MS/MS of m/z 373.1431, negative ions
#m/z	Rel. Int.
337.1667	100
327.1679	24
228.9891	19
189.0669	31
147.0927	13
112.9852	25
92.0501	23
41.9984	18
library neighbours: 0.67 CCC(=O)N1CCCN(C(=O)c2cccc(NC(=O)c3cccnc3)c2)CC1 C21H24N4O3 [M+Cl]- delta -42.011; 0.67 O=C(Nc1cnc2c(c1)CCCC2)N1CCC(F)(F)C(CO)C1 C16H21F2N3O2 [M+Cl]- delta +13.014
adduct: [M+Cl]-
formula: C19H22N4O2
diagnostic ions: 41.9984 = cyanate
smiles: CCNC(=O)c1ccc(NC(=O)N2CCCC2c2cccnc2)cc1
instrument: Orbitrap ID-X, MSn scans merged into one pseudo-MS2
collision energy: NCE 15/20/40/60 merged
